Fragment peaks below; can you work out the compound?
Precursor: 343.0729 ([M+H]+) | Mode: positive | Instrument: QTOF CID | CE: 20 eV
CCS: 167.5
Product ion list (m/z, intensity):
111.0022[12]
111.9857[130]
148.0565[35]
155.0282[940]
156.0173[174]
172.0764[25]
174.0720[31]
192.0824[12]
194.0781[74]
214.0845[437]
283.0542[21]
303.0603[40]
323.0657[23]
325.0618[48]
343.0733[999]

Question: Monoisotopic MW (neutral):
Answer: 342.0650
Question: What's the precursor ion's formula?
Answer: C15H14F3N2O2S+
Question: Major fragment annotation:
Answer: 214.0845 C11H11F3N+; 156.0173 C8H3F3+; 111.9857 C4H2NOS+
Question: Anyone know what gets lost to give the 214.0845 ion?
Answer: C4H3NO2S
Question: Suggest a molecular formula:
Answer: C15H13F3N2O2S
Question: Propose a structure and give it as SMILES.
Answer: c1ccc(C(F)(F)F)c(C2CN(C(=O)c3cscn3)CCO2)c1
Question: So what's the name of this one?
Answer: 4-(1,3-thiazole-4-carbonyl)-2-[2-(trifluoromethyl)phenyl]morpholine
